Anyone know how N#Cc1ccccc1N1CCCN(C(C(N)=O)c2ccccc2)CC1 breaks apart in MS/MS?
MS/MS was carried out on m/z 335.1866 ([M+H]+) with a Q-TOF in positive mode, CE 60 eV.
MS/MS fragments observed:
# m/z (Th),Abund,ion
77.039,15,C6H5+
79.055,47,C6H7+
91.055,89,C7H7+
104.050,6,C7H6N+
105.070,10,
106.066,100,C7H8N+
117.058,7,C8H7N+
118.066,8,C8H8N+
129.045,15,C8H5N2+
130.066,8,C9H8N+
131.062,15,C8H7N2+
132.081,7,C9H10N+
144.069,9,C9H8N2+
145.076,21,C9H9N2+
157.076,9,C10H9N2+
159.092,39,C10H11N2+
171.092,5,C11H11N2+
CCS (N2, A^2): 175.3
